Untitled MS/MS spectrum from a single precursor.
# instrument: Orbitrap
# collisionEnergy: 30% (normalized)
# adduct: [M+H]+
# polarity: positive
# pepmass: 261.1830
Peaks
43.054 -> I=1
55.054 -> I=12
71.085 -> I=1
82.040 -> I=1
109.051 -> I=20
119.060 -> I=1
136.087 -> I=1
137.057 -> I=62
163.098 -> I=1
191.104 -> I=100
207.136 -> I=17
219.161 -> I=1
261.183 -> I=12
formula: C13H20N6
groups: aniline nitrogen, pyrimidine
smiles: CCC(CC)Nc1ncnc2c1nnn2CC1CC1
